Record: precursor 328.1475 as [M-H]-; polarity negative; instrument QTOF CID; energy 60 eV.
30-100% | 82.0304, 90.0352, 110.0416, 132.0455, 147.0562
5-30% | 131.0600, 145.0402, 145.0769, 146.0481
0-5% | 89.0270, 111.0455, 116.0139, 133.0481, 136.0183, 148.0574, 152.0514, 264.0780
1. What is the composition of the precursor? C18H19FN3O2-
2. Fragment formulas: 147.0562 C8H7N2O-, 132.0455 C8H6NO-, 90.0352 C6H4N-
3. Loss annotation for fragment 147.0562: C10H12FNO
4. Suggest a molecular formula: C18H20FN3O2
5. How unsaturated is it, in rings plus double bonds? 10
6. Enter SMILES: CCNc1cc(C)ccc1NC(=O)c1cc(NC(C)=O)ccc1F
7. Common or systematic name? 5-acetamido-N-[2-(ethylamino)-4-methylphenyl]-2-fluorobenzamide
